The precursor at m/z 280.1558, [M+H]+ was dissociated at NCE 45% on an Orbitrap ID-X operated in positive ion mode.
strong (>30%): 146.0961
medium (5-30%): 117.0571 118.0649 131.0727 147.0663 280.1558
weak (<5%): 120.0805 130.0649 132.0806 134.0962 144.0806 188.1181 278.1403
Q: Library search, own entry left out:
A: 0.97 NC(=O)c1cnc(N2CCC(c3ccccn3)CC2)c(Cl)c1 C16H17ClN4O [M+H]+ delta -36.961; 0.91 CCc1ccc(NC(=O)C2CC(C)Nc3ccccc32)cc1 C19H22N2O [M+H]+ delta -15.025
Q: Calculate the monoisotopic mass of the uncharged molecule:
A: 279.1484
Q: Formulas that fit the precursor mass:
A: C16H17N5 (+0.5 ppm), C8H18F5N5 (+1.0 ppm), C13H26FNS2 (-2.0 ppm), C13H18FN5O (-3.6 ppm); 6 CHNOPSFCl formulas within 5 ppm
Q: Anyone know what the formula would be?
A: C16H17N5
Q: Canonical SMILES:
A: c1ccc(C2CCN(c3ncnc4[nH]ccc34)CC2)nc1
